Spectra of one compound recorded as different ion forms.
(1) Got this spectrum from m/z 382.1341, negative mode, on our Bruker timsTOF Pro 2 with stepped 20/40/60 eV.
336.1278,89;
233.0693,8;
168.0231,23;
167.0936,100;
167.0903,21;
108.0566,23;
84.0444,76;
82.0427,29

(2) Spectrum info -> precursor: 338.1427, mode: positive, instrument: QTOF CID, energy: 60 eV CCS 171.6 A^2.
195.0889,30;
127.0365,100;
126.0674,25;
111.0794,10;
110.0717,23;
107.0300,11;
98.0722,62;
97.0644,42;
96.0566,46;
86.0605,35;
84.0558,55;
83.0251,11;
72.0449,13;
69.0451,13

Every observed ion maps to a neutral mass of 337.1359 from 382.1341 as [M+HCOO]-; 337.1354 from 338.1427 as [M+H]+.
Q: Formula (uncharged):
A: C15H17F2N5O2
Q: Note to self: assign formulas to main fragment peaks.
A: from the [M+H]+ precursor, 195.0889 C8H11N4O2+, 127.0365 C7H5F2+, 98.0722 C4H8N3+, 86.0605 C4H8NO+, 84.0558 C3H6N3+
Q: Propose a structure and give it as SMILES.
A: c1(C2CN(C(=O)NCc3cc(F)ccc3F)CCO2)nncn1C
